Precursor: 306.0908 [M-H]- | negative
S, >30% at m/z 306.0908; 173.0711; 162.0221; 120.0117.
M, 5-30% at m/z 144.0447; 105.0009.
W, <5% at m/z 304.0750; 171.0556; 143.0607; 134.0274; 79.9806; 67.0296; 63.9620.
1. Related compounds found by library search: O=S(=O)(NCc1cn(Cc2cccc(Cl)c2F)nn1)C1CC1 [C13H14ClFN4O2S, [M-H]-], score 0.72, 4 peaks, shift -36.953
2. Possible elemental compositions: C11H15F2N3O5 (+0.3 ppm), C13H19ClFNO4 (-1.9 ppm), C14H17N3O3S (-3.2 ppm), C12H11F2N7O (-4.0 ppm); 23 CHNOPSFCl formulas within 5 ppm
3. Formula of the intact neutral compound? C14H17N3O3S
4. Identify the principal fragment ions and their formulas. 173.0711 C10H9N2O-; 162.0221 C5H8NO3S-; 120.0117 C3H6NO2S-
5. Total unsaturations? 8
6. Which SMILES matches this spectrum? c1cc(-n2cccn2)ccc1C(O)CNS(=O)(=O)C1CC1
7. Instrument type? Orbitrap ID-X
8. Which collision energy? 30% (normalized)
